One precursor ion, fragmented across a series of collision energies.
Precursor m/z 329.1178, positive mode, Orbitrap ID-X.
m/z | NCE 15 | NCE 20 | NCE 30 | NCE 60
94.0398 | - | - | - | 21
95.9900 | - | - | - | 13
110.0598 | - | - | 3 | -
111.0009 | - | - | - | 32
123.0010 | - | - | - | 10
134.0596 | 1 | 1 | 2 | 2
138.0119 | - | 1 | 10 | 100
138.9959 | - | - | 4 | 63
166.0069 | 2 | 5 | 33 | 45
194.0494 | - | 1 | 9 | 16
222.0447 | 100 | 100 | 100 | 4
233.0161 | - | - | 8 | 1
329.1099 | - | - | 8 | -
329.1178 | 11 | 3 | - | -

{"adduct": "[M+H]+", "fragments": "222.0447 C8H8N5OS+; 194.0494 C7H8N5S+", "formula": "C15H16N6OS", "smiles": "CCn1nnc2c(SCC(=O)N(C)c3ccccc3)ncnc21"}
